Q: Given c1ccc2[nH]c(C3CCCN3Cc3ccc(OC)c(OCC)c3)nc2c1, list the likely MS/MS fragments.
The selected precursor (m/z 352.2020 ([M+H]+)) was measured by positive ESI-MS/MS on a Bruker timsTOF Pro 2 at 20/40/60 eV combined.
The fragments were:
(94.0414 6), (122.0367 11), (137.0604 41), (165.0917 100), (234.1496 14), (352.2017 4)
